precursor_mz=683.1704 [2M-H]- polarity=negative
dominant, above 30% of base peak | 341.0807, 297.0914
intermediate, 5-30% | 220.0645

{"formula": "C14H18N2O6S", "fragments": "297.0914 C13H17N2O4S-, 220.0645 C8H14NO4S-", "smiles": "O=C(O)c1ccc(S(=O)(=O)N2CCOC3(CCOCC3)C2)cn1", "instrument": "Bruker timsTOF Pro 2", "collision_energy": "40 eV", "ccs": "241.8"}
